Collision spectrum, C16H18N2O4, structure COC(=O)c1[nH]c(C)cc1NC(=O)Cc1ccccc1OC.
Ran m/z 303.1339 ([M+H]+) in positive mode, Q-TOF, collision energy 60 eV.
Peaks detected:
mz,intensity,formula
65.0395,3,C5H5+
68.0507,2,
91.0550,100,C7H7+
93.0707,3,C7H9+
95.0612,34,C5H7N2+
121.0652,5,C8H9O+
123.0559,20,C6H7N2O+
CCS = 172.5
